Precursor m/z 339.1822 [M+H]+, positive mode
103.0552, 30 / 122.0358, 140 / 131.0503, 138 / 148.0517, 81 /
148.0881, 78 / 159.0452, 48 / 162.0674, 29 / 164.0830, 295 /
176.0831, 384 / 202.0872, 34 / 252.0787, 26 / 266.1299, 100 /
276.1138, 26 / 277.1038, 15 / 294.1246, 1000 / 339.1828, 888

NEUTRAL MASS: 338.1743
FORMULA: C19H22N4O2
SMILES: c1(CN(C)C)c(C(=O)Nc2cc3n(n2)CCCC3)oc2ccccc12
NAME: 3-[(dimethylamino)methyl]-N-{4H,5H,6H,7H-pyrazolo[1,5-a]pyridin-2-yl}-1-benzofuran-2-carboxamide
INSTRUMENT: Bruker timsTOF Pro 2
COLLISION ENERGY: 20/40/60 eV combined
CCS: 188.8
